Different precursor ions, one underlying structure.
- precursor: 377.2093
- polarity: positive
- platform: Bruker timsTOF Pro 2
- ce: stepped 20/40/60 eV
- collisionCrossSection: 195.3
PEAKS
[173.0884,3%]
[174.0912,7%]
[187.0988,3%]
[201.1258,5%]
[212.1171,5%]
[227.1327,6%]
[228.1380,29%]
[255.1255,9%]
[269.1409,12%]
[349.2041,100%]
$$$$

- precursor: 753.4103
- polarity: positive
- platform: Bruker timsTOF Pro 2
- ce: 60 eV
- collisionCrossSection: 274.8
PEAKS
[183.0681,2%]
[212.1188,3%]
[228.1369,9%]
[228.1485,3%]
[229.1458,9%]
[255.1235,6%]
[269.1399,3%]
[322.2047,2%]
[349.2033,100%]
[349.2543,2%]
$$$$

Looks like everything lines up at 376.2020 from 377.2093 as [M+H]+; 376.2015 from 753.4103 as [2M+H]+ neutral.
formula: C21H24N6O
fragments: from the [M+H]+ precursor, 349.2041 C21H25N4O+, 269.1409 C15H17N4O+, 255.1255 C14H15N4O+, 187.0988 C10H11N4+
smiles: C#CCCC1(CCC(=O)Nc2cccc(-c3nnc4n3CCCCC4)c2)N=N1
